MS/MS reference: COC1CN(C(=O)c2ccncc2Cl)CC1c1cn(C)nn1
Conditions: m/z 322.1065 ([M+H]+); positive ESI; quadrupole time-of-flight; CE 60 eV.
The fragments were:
s [30-100%]: 84.984, 111.995 [C5H3ClN+], 113.003, 139.990 [C6H3ClNO+], 142.002. m [5-30%]: 76.018 [C5H2N+], 78.034 [C5H4N+], 114.011 [C5H5ClN+].
